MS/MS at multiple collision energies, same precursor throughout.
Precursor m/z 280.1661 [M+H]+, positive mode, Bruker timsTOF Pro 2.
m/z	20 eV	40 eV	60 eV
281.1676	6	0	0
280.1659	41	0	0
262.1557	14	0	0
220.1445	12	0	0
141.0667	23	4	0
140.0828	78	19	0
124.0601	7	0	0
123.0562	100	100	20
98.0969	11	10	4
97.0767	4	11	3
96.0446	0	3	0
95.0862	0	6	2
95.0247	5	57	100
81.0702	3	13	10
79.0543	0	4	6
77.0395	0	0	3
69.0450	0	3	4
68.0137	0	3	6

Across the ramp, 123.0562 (C6H7N2O+) is the base peak at the low end and 95.0247 (C4H3N2O+) at the high end.
Question: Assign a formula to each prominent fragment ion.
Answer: 262.1557 C14H20N3O2+; 220.1445 C12H18N3O+; 140.0828 C6H10N3O+; 123.0562 C6H7N2O+; 98.0969 C6H12N+; 97.0767 C5H9N2+; 95.0247 C4H3N2O+; 81.0702 C6H9+
Question: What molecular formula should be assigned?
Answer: C14H21N3O3
Question: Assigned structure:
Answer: CCn1cc(C(=O)NC2(CC(=O)O)CCCCC2)cn1
